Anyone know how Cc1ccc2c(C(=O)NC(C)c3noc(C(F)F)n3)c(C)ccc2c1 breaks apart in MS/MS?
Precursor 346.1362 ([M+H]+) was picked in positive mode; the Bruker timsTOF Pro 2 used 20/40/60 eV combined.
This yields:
115.054  4, 127.055  4, 128.062  4 C5H7FN3+, 129.070  7, 153.070  13 C12H9+, 155.086  59 C12H11+, 182.097  2 C13H12N+, 183.082  100
CCS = 181.8
